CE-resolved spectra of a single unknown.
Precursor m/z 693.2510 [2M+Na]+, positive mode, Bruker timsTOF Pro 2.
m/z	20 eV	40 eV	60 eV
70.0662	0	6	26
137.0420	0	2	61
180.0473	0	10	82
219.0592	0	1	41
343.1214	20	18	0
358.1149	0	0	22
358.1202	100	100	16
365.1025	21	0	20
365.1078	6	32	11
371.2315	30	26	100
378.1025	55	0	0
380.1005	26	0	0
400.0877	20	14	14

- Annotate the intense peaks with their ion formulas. 70.0662 C4H8N+
- What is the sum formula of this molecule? C16H21N3O3S
- Annotated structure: C1(C)CCCCN1C(=O)C(C)NS(=O)(=O)c1cccc(C#N)c1
- What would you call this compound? 3-cyano-N-[1-(2-methylpiperidin-1-yl)-1-oxopropan-2-yl]benzene-1-sulfonamide
